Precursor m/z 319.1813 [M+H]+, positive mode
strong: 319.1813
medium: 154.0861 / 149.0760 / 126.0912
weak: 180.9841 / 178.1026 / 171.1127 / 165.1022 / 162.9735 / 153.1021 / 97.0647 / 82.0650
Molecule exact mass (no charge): 318.1744
Which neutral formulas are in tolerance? C18H23FN2O2 (-1.0 ppm), C21H22N2O (+2.5 ppm), C15H24F2N2O3 (-4.6 ppm); 15 CHNOPSFCl formulas within 5 ppm
What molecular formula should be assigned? C18H23FN2O2
Peak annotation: 178.1026 C11H13FN+; 154.0861 C8H12NO2+; 149.0760 C10H10F+; 126.0912 C7H12NO+
Proposed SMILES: O=C(NCC1(c2ccc(F)cc2)CC1)C12CNCC1CCOC2
Instrument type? Orbitrap ID-X
Which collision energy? 20% (normalized)
